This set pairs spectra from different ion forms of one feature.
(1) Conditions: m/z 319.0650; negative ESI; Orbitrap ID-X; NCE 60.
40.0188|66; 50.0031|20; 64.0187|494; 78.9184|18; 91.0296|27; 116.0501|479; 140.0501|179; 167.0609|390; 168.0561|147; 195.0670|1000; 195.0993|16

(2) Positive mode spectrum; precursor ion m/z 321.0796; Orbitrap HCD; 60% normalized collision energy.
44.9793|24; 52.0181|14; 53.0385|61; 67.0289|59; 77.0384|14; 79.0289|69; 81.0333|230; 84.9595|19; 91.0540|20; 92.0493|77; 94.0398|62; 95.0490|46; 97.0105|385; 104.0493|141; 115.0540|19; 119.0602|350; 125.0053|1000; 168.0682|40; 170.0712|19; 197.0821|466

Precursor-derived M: 320.0723 from 319.0650 as [M-H]-, 320.0723 from 321.0796 as [M+H]+.
FORMULA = C17H12N4OS
FRAGMENTS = from the [M+H]+ precursor, 197.0821 C11H9N4+, 125.0053 C6H5OS+, 97.0105 C5H5S+, 95.0490 C6H7O+
SMILES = Oc1ccc(Sc2ccc3nnc(-c4ccccc4)n3n2)cc1
